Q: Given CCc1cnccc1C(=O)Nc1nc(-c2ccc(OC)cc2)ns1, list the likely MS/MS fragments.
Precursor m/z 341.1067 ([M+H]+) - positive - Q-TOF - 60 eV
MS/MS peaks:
+++ (> 30 %): 106.066 [C7H8N+],107.073 [C7H9N+]
++ (5–30 %): 133.077 [C8H9N2+],79.042 [C5H5N+],134.061 [C8H8NO+],118.053 [C7H6N2+],176.082,133.052
